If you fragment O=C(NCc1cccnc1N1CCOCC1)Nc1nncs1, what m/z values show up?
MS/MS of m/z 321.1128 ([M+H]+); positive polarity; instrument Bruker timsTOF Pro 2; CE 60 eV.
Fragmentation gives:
<mz>85.0528 92.0499 106.0650 119.0607 121.0764 131.0605 132.0679 133.0764 147.0921 149.0715 149.1079 177.1027</mz>
<i>10 100 8 9 78 8 10 65 15 30 15 13</i>
CCS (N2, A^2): 167.3
